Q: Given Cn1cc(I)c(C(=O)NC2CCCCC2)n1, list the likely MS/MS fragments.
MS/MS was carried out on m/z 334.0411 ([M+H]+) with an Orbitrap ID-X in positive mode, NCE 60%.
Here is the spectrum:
> 30 % | 234.9363 [C5H4IN2O+]
5–30 % | 55.0540 [C4H7+], 80.0366 [C4H4N2+], 108.0315 [C5H4N2O+]
≤ 5 % | 83.0852 [C6H11+]
